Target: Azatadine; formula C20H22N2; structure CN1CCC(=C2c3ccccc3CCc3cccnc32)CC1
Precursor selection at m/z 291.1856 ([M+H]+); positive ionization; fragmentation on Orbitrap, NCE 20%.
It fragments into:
m/z (Th), rel_int, ion
291.186, 0.401, C20H23N2+
260.144, 0.486, C19H18N+
248.144, 1.000, C18H18N+
245.120, 0.025, C18H15N+
